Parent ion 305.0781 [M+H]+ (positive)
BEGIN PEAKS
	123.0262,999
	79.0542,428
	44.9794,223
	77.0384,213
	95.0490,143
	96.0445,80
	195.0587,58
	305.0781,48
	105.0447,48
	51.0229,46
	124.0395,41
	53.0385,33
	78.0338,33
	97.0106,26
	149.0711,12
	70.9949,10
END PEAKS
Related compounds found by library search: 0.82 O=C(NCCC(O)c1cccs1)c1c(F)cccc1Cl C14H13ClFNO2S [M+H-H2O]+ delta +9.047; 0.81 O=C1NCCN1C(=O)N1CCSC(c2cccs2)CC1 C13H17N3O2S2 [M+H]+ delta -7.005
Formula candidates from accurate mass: C11H19ClF2O3S (-1.1 ppm), C15H16N2OS2 (+1.4 ppm), C13H17ClO6 (-1.8 ppm), C13H21O2PS2 (-4.1 ppm), C14H12F4O3 (-4.7 ppm); 35 CHNOPSFCl formulas within 5 ppm
Chemical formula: C15H16N2OS2
Identify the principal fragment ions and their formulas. 195.0587 C9H11N2OS+, 123.0262 C7H7S+, 105.0447 C6H5N2+, 96.0445 C5H6NO+, 78.0338 C5H4N+, 53.0385 C4H5+, 51.0229 C4H3+, 44.9794 CHS+
Compound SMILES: O=C(c1ccccn1)N1CCSC(c2cccs2)CC1
Which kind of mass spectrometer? Orbitrap ID-X, MSn scans merged into one pseudo-MS2
Which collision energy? stepped or merged NCE 15/20/40/60
